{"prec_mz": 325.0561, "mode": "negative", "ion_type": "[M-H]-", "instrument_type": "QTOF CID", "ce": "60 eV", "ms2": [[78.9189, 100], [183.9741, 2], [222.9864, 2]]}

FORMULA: C14H19BrN2O2
FRAGMENTS: 78.9189 Br-
SMILES: CCC(C)C(=O)NCC(=O)Nc1ccc(Br)cc1C
NAME: N-{[(4-bromo-2-methylphenyl)carbamoyl]methyl}-2-methylbutanamide
